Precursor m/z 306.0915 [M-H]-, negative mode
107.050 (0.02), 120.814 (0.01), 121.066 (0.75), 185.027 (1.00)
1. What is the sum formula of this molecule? C14H17N3O3S
2. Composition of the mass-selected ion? C14H16N3O3S-
3. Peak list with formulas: 185.027 C8H9O3S-, 121.066 C8H9O-
4. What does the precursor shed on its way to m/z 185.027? C6H7N3
5. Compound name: 3-cyclopropyl-5-{[4-(methoxymethyl)benzenesulfonyl]methyl}-1H-1,2,4-triazole
6. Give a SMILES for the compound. COCc1ccc(S(=O)(=O)Cc2nc(C3CC3)n[nH]2)cc1
7. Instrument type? Bruker timsTOF Pro 2
8. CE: 40 eV
9. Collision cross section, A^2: 176.2
